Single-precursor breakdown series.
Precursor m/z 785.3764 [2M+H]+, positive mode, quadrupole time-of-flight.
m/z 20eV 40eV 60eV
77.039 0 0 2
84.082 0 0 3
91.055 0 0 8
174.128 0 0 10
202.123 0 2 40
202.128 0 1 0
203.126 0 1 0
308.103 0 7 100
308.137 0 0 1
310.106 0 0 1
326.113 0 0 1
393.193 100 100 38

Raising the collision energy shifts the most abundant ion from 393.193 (C22H25N4O3+) to 308.103 (C17H14N3O3+).
1. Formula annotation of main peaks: 393.193 C22H25N4O3+; 308.103 C17H14N3O3+; 202.123 C13H16NO+
2. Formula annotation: C22H24N4O3
3. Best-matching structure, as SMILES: C1CCCCN1C(=O)c1ccc(CNC(=O)c2cc(C)nc3onc(C)c23)cc1
